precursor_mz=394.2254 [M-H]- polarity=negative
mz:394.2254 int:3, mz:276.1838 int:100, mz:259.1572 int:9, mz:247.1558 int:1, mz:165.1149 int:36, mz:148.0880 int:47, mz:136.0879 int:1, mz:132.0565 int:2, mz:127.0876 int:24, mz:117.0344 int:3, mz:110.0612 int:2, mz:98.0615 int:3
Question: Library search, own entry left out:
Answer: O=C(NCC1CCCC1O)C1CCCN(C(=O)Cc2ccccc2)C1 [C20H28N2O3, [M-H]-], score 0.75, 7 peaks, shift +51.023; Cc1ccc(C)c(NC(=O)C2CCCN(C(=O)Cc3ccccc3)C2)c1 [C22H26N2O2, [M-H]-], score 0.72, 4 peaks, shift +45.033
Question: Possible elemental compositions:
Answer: C22H29N5O2 (+1.4 ppm), C17H29F4N5O (+4.7 ppm), C15H34N5O5P (+7.4 ppm), C20H28F3N5 (+7.6 ppm); 35 CHNOPSFCl formulas within 10 ppm
Question: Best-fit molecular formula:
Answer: C22H29N5O2
Question: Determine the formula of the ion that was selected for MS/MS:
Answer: C22H28N5O2-
Question: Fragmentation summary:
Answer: 276.1838 C14H22N5O-, 259.1572 C14H19N4O-, 165.1149 C8H13N4-, 148.0880 C8H10N3-, 127.0876 C6H11N2O-
Question: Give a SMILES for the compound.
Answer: Cc1nc(C2CCCCN2C(=O)C2CCCN(C(=O)Cc3ccccc3)C2)n[nH]1
Question: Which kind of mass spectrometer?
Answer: Bruker timsTOF Pro 2
Question: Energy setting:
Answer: 40 eV
Question: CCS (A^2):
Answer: 196.8
